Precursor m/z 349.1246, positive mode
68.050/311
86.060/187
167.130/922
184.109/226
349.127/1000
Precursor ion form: [M+Na]+. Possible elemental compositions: C15H17F3N4O (-0.2 ppm), C17H23FO3S (+0.6 ppm), C9H19FN6O6 (+1.1 ppm), C15H25F3S2 (+1.2 ppm); 25 CHNOPSFCl formulas within 5 ppm. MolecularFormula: C15H17F3N4O. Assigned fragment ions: 86.060 C4H8NO+, 68.050 C4H6N+. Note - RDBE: 8. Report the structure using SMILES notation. CCC(=O)NCc1cn(C(C)c2ccc(C(F)(F)F)cc2)nn1. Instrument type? Orbitrap ID-X. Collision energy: 20% (normalized).
